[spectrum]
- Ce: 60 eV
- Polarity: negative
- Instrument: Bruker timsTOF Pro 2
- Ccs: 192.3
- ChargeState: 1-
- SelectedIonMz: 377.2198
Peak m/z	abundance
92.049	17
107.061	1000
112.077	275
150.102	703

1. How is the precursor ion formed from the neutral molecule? [M+HCOO]-
2. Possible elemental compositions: C18H28N4O2 (+1.1 ppm), C16H27F3N4 (+8.5 ppm), C18H33FO2S (+9.2 ppm); 15 CHNOPSFCl formulas within 10 ppm
3. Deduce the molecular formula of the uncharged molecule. C18H28N4O2
4. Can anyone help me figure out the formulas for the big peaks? 150.102 C8H12N3-; 112.077 C6H10NO-; 107.061 C6H7N2-
5. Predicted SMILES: Cc1cccc(NCCNC(=O)CC(C)NC(=O)C2CCCC2)n1
6. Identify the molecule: 3-(cyclopentylformamido)-N-{2-[(6-methylpyridin-2-yl)amino]ethyl}butanamide
